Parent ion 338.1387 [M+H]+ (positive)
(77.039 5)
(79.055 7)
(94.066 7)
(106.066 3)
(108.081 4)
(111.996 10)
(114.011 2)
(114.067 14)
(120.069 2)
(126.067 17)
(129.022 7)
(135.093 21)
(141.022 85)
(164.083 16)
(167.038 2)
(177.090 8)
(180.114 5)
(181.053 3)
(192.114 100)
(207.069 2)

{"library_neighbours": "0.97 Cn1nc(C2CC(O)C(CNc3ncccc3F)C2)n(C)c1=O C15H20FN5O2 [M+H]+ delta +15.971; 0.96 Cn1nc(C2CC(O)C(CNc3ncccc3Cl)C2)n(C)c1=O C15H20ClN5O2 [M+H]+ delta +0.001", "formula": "C15H20ClN5O2", "smiles": "Cn1nc(C2CC(O)C(CNc3ccc(Cl)cn3)C2)n(C)c1=O", "instrument": "Bruker timsTOF Pro 2", "collision_energy": "40 eV", "ccs": "186.1"}
